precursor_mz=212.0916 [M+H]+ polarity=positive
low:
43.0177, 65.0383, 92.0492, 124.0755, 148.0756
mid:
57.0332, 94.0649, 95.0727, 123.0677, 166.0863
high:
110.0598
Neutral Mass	211.0845
Formula	C10H13NO4
Precursor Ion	C10H14NO4+
Fragments	166.0863 C9H12NO2+, 123.0677 C7H9NO+, 110.0598 C6H8NO+, 95.0727 C6H9N+, 94.0649 C6H8N+, 92.0492 C6H6N+, 57.0332 C3H5O+, 43.0177 C2H3O+
Neutral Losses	CH2O2 (formic acid (or H2O + CO)) to 166.0863
Smiles	Cc1ccn(CC(C)(O)C(=O)O)c(=O)c1
Instrument	Orbitrap ID-X
Collision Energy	NCE 60
